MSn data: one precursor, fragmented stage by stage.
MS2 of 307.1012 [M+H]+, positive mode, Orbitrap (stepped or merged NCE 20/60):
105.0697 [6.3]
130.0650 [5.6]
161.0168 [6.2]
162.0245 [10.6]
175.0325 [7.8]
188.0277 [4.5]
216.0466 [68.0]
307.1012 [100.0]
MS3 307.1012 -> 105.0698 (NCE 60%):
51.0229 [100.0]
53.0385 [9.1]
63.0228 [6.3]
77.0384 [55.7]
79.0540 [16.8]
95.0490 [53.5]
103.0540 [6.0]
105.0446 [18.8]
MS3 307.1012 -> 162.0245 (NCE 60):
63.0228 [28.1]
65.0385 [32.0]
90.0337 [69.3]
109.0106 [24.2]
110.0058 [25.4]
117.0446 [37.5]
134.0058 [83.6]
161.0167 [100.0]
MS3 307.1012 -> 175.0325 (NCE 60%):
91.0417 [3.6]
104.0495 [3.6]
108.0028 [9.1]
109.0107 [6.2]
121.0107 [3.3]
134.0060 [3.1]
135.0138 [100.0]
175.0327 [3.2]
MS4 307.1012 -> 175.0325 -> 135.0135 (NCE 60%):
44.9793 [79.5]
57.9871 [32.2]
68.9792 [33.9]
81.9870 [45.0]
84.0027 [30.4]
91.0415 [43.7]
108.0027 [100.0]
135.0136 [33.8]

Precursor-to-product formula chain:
C17H15N4S+ -(C9H6N4S)-> C8H9+
Candidate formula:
C17H14N4S
Any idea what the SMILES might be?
c1ccc(CCc2nc3nccc(-c4ccsc4)n3n2)cc1
Which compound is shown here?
EiM08-30574
